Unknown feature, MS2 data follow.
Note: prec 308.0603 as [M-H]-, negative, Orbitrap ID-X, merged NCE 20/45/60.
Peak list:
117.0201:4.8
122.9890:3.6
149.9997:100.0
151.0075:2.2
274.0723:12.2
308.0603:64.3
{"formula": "C15H11N5OS", "smiles": "c1cccc2c(CSc3ncnc4nc[nH]c34)cc(O)nc12"}
